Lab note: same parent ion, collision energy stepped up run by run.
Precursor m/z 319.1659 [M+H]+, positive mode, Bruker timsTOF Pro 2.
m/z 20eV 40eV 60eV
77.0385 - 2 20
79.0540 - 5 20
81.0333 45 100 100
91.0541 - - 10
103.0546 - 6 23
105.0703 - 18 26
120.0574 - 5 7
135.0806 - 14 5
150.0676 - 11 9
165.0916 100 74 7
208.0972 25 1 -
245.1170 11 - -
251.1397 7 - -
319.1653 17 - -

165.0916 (C10H13O2+) is most intense at low collision energy but is overtaken by 81.0333 (C5H5O+) at high collision energy.
Question: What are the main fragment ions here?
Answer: 208.0972 C11H14NO3+, 165.0916 C10H13O2+, 150.0676 C9H10O2+, 135.0806 C9H11O+, 105.0703 C8H9+, 103.0546 C8H7+, 91.0541 C7H7+, 81.0333 C5H5O+
Question: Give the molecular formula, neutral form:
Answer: C17H22N2O4
Question: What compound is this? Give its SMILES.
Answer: COc1ccc(CCNC(=O)N(C)Cc2ccco2)c(OC)c1
